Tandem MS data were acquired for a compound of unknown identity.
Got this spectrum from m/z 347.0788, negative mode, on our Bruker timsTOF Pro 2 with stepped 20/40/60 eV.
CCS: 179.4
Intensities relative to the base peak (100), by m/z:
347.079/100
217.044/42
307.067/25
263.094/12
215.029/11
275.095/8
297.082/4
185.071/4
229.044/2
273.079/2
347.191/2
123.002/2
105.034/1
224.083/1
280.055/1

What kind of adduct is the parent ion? [M-H]-. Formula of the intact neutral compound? C16H14F2N4OS. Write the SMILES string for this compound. Cc1c(-c2ccccc2)[nH]c(SCc2nccn2C(F)F)nc1=O.
